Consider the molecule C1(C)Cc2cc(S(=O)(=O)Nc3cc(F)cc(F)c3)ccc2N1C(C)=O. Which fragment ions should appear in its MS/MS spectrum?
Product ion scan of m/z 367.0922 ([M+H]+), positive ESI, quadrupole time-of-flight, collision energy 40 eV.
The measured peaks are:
> 30 % | 118.065 [C8H8N+] 132.081 [C9H10N+] 133.089 [C9H11N+] 148.076 [C9H10NO+] 174.092 [C11H12NO+] 175.099 [C11H13NO+]
5–30 % | 117.058 [C8H7N+] 146.097 [C10H12N+]
CCS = 187.4
